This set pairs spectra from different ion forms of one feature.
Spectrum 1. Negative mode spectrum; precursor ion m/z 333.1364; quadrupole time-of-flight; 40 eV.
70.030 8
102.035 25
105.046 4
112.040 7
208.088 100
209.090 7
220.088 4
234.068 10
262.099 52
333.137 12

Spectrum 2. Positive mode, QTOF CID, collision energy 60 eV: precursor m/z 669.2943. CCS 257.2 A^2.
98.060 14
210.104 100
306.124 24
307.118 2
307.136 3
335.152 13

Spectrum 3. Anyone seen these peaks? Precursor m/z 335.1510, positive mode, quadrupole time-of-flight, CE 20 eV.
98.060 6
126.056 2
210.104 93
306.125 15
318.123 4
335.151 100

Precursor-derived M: 334.1437 from 333.1364 as [M-H]-; 334.1435 from 669.2943 as [2M+H]+; 334.1437 from 335.1510 as [M+H]+.
1. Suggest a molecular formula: C19H18N4O2
2. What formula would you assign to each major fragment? from the [M+H]+ precursor, 318.123 C19H16N3O2+; 306.125 C18H16N3O2+; 210.104 C13H12N3+; 98.060 C5H8NO+
3. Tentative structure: O=C1CCC(C(=O)Nc2ccc(-n3ncc4ccccc43)cc2)CN1
